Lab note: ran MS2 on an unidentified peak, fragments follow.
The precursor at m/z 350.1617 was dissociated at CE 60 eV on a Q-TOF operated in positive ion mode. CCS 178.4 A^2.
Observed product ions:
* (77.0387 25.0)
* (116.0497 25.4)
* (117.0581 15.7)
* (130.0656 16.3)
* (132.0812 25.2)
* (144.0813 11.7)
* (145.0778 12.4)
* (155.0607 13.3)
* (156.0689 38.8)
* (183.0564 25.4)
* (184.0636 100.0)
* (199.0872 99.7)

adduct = [M+H]+
neutral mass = 349.1539
precursor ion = C19H20N5O2+
fragments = 199.0872 C12H11N2O+, 183.0564 C11H7N2O+, 156.0689 C10H8N2+, 155.0607 C10H7N2+, 145.0778 C9H9N2+, 77.0387 C6H5+
formula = C19H19N5O2
name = N-[3-(carbamoylamino)phenyl]-5-ethyl-1-phenyl-1H-pyrazole-4-carboxamide
smiles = CCc1c(C(=O)Nc2cccc(NC(N)=O)c2)cnn1-c1ccccc1
